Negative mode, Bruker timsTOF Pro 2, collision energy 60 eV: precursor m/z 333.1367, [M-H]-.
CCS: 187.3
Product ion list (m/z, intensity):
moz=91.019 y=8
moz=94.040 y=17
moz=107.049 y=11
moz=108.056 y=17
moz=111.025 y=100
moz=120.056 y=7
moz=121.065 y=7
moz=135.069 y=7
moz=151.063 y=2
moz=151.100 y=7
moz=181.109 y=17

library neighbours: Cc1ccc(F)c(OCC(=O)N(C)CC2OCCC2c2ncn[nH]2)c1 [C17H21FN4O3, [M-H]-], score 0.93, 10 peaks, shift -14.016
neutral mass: 334.1441
formula: C16H19FN4O3
fragments: 111.025 C6H4FO-; 108.056 C5H6N3-; 94.040 C4H4N3-
smiles: CN(CC1OCCC1c1ncn[nH]1)C(=O)COc1ccccc1F
